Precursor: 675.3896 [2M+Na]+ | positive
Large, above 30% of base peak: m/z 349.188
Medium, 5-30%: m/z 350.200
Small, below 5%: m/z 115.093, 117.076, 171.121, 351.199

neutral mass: 326.1994
formula: C20H26N2O2
instrument: Bruker timsTOF Pro 2
collision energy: 60 eV
ccs: 272.4
